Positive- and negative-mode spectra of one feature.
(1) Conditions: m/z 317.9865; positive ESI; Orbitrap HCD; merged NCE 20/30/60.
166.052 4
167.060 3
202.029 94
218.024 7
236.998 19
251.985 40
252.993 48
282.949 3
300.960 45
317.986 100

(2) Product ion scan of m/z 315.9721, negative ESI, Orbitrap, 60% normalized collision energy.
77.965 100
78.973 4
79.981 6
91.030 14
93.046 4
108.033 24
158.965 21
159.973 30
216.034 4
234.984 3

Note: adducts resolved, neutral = 316.9792 from 317.9865 as [M+H]+, 316.9794 from 315.9721 as [M-H]-.
1. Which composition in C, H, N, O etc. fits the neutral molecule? C11H9Cl2N3O2S
2. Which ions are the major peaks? from the [M+H]+ precursor, 300.960 C11H7Cl2N2O2S+; 282.949 C11H5Cl2N2OS+; 236.998 C11H7Cl2N2+; 202.029 C11H7ClN2+; 166.052 C11H6N2+
3. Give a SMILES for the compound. NS(=O)(=O)c1cccnc1Nc1cccc(Cl)c1Cl
